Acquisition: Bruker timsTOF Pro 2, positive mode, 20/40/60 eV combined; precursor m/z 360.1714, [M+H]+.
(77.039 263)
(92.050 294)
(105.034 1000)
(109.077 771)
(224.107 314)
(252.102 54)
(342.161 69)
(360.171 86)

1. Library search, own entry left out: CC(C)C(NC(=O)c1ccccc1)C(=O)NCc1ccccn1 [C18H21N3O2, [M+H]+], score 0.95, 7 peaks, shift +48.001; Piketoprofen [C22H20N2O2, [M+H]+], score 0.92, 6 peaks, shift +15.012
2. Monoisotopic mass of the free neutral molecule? 359.1634
3. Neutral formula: C22H21N3O2
4. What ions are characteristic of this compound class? 105.034 = benzoyl, 77.039 = phenyl
5. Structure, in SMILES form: c1ccccc1C(=O)NC(Cc1ccccc1)C(=O)NCc1ccccn1
